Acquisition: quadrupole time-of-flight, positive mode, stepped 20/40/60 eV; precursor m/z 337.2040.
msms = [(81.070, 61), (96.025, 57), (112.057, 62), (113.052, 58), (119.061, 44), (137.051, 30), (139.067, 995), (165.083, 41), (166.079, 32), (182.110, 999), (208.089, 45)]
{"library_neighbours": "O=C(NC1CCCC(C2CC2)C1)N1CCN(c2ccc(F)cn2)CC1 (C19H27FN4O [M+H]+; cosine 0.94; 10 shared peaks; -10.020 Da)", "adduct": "[M+H]+", "formula": "C17H25FN4O2", "precursor_ion": "C17H26FN4O2+", "fragments": "182.110 C9H13FN3+, 139.067 C7H8FN2+, 81.070 C6H9+", "smiles": "c1ccnc(N2CCN(C(=O)NC3CCC(OC)CC3)CC2)c1F"}
